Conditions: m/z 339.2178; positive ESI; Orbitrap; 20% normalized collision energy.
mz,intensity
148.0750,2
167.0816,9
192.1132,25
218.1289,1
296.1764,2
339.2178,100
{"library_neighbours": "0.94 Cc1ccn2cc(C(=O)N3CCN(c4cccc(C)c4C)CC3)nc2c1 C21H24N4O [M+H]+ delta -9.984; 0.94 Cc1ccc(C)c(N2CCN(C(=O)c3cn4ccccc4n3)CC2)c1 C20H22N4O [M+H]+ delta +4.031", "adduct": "[M+H]+", "formula": "C20H26N4O", "fragments": "192.1132 C10H14N3O+", "name": "1-(2,3-DIMETHYLPHENYL)-4-{5H,6H,7H,8H-IMIDAZO[1,2-A]PYRIDINE-2-CARBONYL}PIPERAZINE", "smiles": "Cc1cccc(N2CCN(C(=O)c3cn4c(n3)CCCC4)CC2)c1C"}
